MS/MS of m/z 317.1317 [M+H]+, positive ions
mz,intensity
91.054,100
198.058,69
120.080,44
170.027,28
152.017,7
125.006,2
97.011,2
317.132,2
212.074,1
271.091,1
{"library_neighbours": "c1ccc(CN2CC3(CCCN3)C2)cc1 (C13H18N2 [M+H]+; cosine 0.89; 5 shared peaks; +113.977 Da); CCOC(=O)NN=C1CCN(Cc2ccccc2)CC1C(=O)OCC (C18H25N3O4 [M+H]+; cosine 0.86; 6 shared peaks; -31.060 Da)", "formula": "C17H20N2O2S", "fragments": "198.058 C9H12NO2S+, 120.080 C8H10N+, 91.054 C7H7+", "name": "Tinoridine", "smiles": "CCOC(=O)c1c(N)sc2c1CCN(Cc1ccccc1)C2", "instrument": "Orbitrap ID-X", "collision_energy": "NCE 15/20/30/60 merged"}
